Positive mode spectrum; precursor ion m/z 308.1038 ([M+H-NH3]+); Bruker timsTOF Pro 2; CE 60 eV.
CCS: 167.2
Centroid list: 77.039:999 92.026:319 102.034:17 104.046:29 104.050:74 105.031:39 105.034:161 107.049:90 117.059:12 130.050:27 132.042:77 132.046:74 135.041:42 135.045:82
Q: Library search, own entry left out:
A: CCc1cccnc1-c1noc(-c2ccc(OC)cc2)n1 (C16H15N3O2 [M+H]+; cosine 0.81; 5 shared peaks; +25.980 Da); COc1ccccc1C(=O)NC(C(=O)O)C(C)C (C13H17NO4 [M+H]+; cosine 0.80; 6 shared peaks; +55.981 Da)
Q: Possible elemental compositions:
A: C17H16N4O3 (+2.6 ppm), C13H21FO8 (+3.2 ppm), C17H19ClF2N2 (+8.0 ppm), C8H19F3N4O6 (-8.0 ppm); 49 CHNOPSFCl formulas within 10 ppm
Q: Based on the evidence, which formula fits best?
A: C17H16N4O3
Q: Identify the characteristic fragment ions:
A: 105.034 = benzoyl, 77.039 = phenyl
Q: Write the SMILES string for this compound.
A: COc1ccc(-c2nc(CNc3ccccc3C(N)=O)no2)cc1
